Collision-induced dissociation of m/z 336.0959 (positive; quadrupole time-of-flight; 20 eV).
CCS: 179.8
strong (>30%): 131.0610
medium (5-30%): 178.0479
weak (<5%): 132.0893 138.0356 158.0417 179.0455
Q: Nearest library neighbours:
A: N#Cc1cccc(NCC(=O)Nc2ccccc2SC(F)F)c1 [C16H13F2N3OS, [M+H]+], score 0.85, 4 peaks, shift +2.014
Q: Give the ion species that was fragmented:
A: [M+H]+
Q: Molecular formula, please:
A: C16H12F3N3O2
Q: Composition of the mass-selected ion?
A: C16H13F3N3O2+
Q: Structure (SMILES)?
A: N#Cc1ccc(NCC(=O)Nc2ccc(F)cc2OC(F)F)cc1
